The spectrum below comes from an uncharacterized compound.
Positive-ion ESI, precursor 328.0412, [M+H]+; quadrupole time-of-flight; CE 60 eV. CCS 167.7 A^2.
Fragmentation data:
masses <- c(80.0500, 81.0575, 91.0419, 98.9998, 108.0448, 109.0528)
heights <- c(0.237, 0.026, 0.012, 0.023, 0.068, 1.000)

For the [M+H]+ case the neutral comes to 328.0412 - 1.0073 = 327.0339 Da.
Considering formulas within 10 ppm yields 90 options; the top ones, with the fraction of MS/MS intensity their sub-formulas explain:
C15H10ClN5S -1.9 ppm, 100%
C14H14ClNO4S +2.2 ppm, 100%
C12H13N3O4S2 -2.5 ppm, 100%
C17H11Cl2N3 +2.8 ppm, 100%
C7H9Cl2F2N9 +4.0 ppm, 100%
Candidates C14H14ClNO4S and C17H11Cl2N3 explain the spectrum equally; C14H14ClNO4S is correct (+2.2 ppm, RDBE 8).
What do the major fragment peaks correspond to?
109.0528 C6H7NO+, loss of C8H8ClO3S
108.0448 C6H6NO+, loss of C8H9ClO3S
80.0500 C5H6N+, loss of C9H9ClO4S
Explained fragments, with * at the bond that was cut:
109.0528 *Nc1ccccc1O
108.0448 *Nc1ccccc1O
Note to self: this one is CCOc1ccc(Cl)cc1S(=O)(=O)Nc1ccccc1O, C14H14ClNO4S.
